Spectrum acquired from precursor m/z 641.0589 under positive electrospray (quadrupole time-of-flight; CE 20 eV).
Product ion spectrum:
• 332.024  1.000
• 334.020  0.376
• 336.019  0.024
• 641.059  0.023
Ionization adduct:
[2M+Na]+
Monoisotopic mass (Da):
309.0339
Identify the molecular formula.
C13H12ClN3O2S
